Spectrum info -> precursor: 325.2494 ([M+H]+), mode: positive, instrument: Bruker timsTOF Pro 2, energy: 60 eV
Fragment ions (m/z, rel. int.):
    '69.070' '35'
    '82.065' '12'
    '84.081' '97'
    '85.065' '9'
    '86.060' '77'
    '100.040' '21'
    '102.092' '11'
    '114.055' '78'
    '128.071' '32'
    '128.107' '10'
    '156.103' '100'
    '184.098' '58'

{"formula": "C18H32N2O3", "smiles": "CC(C1CCCCC1)N(C)C(=O)CCC(=O)N1CCC(O)CC1", "name": "N-(1-cyclohexylethyl)-4-(4-hydroxypiperidin-1-yl)-N-methyl-4-oxobutanamide"}
